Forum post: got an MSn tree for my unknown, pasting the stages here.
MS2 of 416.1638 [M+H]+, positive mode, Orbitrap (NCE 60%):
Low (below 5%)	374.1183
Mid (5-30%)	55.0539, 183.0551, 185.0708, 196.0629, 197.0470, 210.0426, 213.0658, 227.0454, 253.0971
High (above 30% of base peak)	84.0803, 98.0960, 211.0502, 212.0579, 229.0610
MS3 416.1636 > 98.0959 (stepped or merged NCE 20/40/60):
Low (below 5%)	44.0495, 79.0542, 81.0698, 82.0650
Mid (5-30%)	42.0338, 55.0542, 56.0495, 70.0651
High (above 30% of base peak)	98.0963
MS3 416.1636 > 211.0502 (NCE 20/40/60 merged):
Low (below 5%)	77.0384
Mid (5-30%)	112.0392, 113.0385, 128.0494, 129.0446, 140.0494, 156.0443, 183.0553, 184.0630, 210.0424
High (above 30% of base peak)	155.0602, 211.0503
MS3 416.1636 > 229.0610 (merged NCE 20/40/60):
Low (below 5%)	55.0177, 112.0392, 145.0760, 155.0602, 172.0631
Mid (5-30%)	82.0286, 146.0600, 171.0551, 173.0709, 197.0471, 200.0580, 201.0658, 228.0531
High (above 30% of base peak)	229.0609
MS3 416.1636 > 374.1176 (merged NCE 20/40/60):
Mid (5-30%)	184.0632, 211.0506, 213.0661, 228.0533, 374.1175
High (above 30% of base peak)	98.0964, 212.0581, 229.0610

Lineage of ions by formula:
C21H26N3O4S+ -(C15H14N2O4S)-> C6H12N+
C21H26N3O4S+ -(C9H19NO2S)-> C12H7N2O2+
C21H26N3O4S+ -(C3H6)-> C18H20N3O4S+
Formula: C21H25N3O4S
Name: 8-[(2-METHYLPIPERIDINO)SULFONYL]-11-PROPYLPYRIDO[3,2-B][1,4]BENZOXAZEPIN-10(11H)-ONE
Smiles: CCCN1C(=O)c2cc(S(=O)(=O)N3CCCCC3C)ccc2Oc2cccnc21
